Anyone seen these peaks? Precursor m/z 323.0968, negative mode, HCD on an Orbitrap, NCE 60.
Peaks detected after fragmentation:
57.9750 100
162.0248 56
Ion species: [M-H]-
Give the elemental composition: C17H16N4OS
Resolved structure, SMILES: c12cccc(C)c1nc(NC(=O)c1cc(C)nc(C3CC3)n1)s2
